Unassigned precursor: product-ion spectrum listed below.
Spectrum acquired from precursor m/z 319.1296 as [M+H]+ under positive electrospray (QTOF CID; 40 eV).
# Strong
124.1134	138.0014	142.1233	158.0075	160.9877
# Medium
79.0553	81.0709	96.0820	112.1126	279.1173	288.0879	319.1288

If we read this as [M+H]+, the neutral should be 319.1296 - 1.0073 = 318.1223 Da.
Within 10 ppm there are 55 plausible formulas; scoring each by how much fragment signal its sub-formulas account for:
C16H18N2O5 +2.4 ppm, 46%
C14H20F2N2O2S +3.0 ppm, 74%
C14H23FN2OS2 -4.0 ppm, 51%
C10H19N6O4P +5.6 ppm, 46%
C17H19FN2OS +6.6 ppm, 51%
Peak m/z 279.1173 is consistent with C14H19N2O2S+, a subformula of C14H20F2N2O2S but not of C14H23FN2OS2.
Formula C14H20F2N2O2S matches the most product ion signal (+3.0 ppm, 5 rings plus double bonds).
Explaining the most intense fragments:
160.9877 C6H3F2OS+, loss of C8H18N2O
158.0075 C6H5FNOS+, loss of C8H16FNO
142.1233 C8H16NO+, loss of C6H5F2NOS
124.1134 C8H14N+, loss of C6H7F2NO2S
81.0709 C6H9+, loss of C8H12F2N2O2S
Assign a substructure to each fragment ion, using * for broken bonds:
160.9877 *C(=O)c1ccsc1C(F)F
142.1233 *C1(CCO)CCN(C)CC1
124.1134 *CCC1(*)CCN(C)CC1
It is 2-(difluoromethyl)-N-[4-(2-hydroxyethyl)-1-methylpiperidin-4-yl]thiophene-3-carboxamide, C14H20F2N2O2S; SMILES string CN1CCC(CCO)(NC(=O)c2ccsc2C(F)F)CC1.
